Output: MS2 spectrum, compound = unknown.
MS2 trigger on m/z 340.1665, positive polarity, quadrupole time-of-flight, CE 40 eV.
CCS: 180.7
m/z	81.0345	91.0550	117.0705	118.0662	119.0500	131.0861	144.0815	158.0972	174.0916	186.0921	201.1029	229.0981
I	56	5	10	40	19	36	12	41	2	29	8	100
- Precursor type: [M+H]+
- Formula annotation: C19H21N3O3
- Deduced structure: Cc1ccc(-c2nc(CCNC(=O)N(C)Cc3ccco3)co2)cc1
